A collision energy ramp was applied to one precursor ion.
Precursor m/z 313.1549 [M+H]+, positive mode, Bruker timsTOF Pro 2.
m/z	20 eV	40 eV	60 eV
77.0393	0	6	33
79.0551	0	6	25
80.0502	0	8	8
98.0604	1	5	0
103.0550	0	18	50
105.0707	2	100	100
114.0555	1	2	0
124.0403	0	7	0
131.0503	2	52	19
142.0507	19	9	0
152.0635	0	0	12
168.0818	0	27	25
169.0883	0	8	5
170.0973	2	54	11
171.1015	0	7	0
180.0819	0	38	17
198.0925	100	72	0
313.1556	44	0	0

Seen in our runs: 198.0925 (C13H12NO+) tops the low-energy scan, 105.0707 (C8H9+) tops the high-energy scan.
Q: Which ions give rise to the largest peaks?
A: 198.0925 C13H12NO+; 180.0819 C13H10N+; 170.0973 C12H12N+; 168.0818 C12H10N+; 152.0635 C12H8+; 142.0507 C6H8NO3+; 105.0707 C8H9+; 103.0550 C8H7+
Q: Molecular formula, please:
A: C18H20N2O3
Q: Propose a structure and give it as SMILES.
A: n1(CCc2ccccc2)cccc1C(=O)N1CCC(C(=O)O)C1
Q: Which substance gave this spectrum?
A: 1-[1-(2-phenylethyl)-1H-pyrrole-2-carbonyl]pyrrolidine-3-carboxylic acid
